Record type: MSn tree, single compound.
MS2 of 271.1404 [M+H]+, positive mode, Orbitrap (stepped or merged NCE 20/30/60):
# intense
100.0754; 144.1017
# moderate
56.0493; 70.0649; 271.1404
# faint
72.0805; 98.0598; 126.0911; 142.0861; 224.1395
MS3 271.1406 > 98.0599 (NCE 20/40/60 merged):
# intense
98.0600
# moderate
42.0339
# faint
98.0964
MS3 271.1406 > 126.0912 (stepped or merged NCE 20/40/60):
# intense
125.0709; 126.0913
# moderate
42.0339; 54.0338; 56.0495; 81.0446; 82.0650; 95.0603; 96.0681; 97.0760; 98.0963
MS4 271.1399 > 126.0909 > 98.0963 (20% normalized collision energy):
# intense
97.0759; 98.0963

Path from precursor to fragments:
C11H19N4O4+ -(C6H11N3O3)-> C5H8NO+
C11H19N4O4+ -(C4H7N3O3)-> C7H12NO+ -(CO)-> C6H12N+
Q: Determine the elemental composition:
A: C11H18N4O4
Q: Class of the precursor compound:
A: Organoheterocyclic compounds > Azoles > Imidazoles
Q: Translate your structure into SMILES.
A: C(C(O)CN1CCOCC1)n1c([N+](=O)[O-])cnc1C
Q: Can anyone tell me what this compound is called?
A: Morinidazole (R enantiomer)
